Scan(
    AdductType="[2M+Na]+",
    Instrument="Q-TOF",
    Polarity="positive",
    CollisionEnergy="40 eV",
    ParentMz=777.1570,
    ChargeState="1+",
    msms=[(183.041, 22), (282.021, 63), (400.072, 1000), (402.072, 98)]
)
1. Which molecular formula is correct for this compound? C20H15N3O3S
2. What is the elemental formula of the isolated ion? C40H30N6NaO6S2+
3. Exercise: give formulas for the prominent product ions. 400.072 C20H15N3NaO3S+
